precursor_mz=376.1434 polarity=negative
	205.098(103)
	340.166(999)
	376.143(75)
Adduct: [M+Cl]-
Candidate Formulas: C19H23N3O3 (+0.2 ppm), C14H26F3N3OS (-2.5 ppm), C14H23F4N3O2 (+4.0 ppm); 20 CHNOPSFCl formulas within 5 ppm
Formula: C19H23N3O3
Groups: amide; ketone; benzene ring; pyrimidine
Smiles: CC(=O)c1cccc(NC(=O)Cn2c(C)nc(C(C)(C)C)cc2=O)c1
Instrument: Orbitrap ID-X
Collision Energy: 15% (normalized)
